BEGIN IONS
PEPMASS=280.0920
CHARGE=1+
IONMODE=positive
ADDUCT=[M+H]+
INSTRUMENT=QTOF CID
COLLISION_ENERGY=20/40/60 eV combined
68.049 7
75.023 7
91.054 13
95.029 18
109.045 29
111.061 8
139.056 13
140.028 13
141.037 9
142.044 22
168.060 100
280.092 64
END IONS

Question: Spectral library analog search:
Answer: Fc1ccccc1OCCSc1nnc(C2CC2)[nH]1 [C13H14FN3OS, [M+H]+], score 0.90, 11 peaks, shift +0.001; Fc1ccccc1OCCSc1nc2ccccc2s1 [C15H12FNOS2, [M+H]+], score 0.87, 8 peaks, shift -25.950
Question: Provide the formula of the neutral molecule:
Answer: C13H14FN3OS
Question: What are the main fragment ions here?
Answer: 168.060 C7H10N3S+, 142.044 C5H8N3S+, 139.056 C8H8FO+, 109.045 C7H6F+, 95.029 C6H4F+
Question: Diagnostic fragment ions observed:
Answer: 109.045 = fluorobenzyl
Question: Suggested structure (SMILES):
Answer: c1c(F)cccc1OCCSc1nnc(C2CC2)[nH]1
